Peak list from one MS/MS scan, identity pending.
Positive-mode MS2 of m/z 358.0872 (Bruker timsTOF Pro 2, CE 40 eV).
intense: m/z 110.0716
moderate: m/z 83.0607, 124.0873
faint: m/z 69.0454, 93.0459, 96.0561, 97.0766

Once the [M+H]+ adduct is accounted for, M = 358.0872 - 1.0073 = 357.0799 Da.
Taking C14H16FN3O5S from the 114 candidates at 10 ppm (+1.3 ppm error, RDBE 8).
Can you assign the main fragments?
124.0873 C6H10N3+, loss of C8H7FO5S
110.0716 C5H8N3+, loss of C9H9FO5S
83.0607 C4H7N2+, loss of C10H10FNO5S
Proposed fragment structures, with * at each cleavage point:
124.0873 *N(CC)c1cnn(C)c1
83.0607 *c1cnn(C)c1
Best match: 2-{4-[ethyl(1-methyl-1H-pyrazol-4-yl)sulfamoyl]-2-fluorophenoxy}acetic acid (C14H16FN3O5S), SMILES CCN(c1cnn(C)c1)S(=O)(=O)c1ccc(OCC(=O)O)c(F)c1
